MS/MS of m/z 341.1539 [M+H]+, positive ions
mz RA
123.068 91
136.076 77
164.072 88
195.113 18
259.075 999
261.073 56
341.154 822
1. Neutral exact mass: 340.1457
2. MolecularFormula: C16H24N2O4S
3. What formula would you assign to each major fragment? 259.075 C10H15N2O4S+, 136.076 C8H10NO+, 123.068 C7H9NO+
4. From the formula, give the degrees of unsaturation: 6
5. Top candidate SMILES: CN(C(=O)CS(=O)(=O)Cc1ccn(C)c(=O)c1)C1CCCCC1
6. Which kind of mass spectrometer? Bruker timsTOF Pro 2
7. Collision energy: 20 eV
8. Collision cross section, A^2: 185.3
